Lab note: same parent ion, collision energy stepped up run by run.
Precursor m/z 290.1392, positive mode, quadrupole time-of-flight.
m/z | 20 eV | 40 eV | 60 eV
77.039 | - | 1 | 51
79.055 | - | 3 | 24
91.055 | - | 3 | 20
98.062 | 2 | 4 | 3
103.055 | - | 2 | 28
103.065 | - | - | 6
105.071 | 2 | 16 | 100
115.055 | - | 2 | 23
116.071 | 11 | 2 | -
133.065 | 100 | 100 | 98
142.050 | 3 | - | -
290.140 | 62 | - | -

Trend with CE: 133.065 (C9H9O+) dominant early, 105.071 (C8H9+) dominant late.
Q: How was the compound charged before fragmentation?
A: [M+H]+
Q: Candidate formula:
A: C16H19NO4
Q: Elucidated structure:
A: O=C(O)C1CCN(C(=O)CC2OCCc3ccccc32)C1
Q: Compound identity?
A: 1-[2-(3,4-dihydro-1H-2-benzopyran-1-yl)acetyl]pyrrolidine-3-carboxylic acid
